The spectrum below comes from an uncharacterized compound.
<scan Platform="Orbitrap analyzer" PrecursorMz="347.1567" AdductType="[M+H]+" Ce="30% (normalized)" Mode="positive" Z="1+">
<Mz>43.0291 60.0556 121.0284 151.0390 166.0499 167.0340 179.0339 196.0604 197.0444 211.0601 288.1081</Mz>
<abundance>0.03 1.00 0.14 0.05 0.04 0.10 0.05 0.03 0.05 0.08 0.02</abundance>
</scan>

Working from [M+H]+: M = 347.1567 - 1.0073 = 346.1494 Da.
We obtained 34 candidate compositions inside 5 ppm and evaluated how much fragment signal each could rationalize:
C13H22N4O7 +1.7 ppm, 97%
C14H18N8O3 -2.2 ppm, 89%
C9H21F3N8OS -4.9 ppm, 92%
Most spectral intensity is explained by C13H22N4O7; it sits at +1.7 ppm with RDBE 5.
MS2 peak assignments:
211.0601 C10H11O5+, loss of C3H12N4O2
197.0444 C9H9O5+, loss of C4H14N4O2
179.0339 C9H7O4+, loss of C4H16N4O3
167.0340 C8H7O4+, loss of C5H16N4O3
151.0390 C8H7O3+, loss of C5H16N4O4
121.0284 C7H5O2+, loss of C6H18N4O5
60.0556 CH6N3+, loss of C12H17NO7
Putative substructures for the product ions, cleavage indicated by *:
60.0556 *N=C(N)N
Answer: Laninamivir; C13H22N4O7; COC(C(O)CO)C1OC(C(=O)O)=CC(N=C(N)N)C1NC(C)=O
